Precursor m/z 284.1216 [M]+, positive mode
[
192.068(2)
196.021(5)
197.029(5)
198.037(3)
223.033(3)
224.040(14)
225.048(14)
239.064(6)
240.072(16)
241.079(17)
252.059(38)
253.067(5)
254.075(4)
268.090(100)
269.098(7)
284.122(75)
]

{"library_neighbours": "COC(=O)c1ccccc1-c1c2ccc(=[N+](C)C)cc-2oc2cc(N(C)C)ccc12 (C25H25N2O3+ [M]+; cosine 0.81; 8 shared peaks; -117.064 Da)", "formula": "C16H18N3S+", "smiles": "CN(C)c1ccc2nc3ccc(=[N+](C)C)cc-3sc2c1", "name": "3-N,3-N,7-N,7-N-tetramethylphenothiazin-5-ium-3,7-diamine", "instrument": "Orbitrap ID-X, MSn scans merged into one pseudo-MS2", "collision_energy": "NCE 20/40/60 merged"}
